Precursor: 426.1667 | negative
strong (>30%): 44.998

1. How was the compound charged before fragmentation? [M+HCOO]-
2. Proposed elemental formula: C21H23N3O4
3. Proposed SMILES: C1(CNC(=O)NCCc2ccccc2)CC(=O)N(c2ccc3c(c2)OCO3)C1
4. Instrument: Orbitrap ID-X
5. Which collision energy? NCE 60%
